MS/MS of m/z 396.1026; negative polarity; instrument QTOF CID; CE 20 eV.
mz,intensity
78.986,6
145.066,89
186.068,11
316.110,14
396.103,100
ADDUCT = [M-H]-
NEUTRAL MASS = 397.1096
CANDIDATE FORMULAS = C20H19N3O4S (+0.6 ppm), C15H17ClF5N5 (+1.5 ppm), C9H19ClF3N7O5 (+2.6 ppm), C10H20ClF4N7OS (+6.1 ppm), C25H19NO2S (-9.5 ppm); 162 CHNOPSFCl formulas within 10 ppm
FORMULA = C20H19N3O4S
PRECURSOR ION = C20H18N3O4S-
SMILES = Cn1c(CNC(=O)c2oc3ccccc3c2CS(C)(=O)=O)nc2ccccc21
